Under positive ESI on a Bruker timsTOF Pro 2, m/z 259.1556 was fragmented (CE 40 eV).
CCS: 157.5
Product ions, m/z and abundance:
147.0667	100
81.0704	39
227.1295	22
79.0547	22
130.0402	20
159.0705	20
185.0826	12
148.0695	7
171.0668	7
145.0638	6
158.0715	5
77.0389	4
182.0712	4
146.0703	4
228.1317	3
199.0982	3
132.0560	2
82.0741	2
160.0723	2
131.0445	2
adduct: [M+H]+
formula: C14H18N4O
neutral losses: CH4O (methanol) to 227.1295
groups: methoxy, pyridine
smiles: COC1CCCCC1Nc1ccc2nccnc2n1
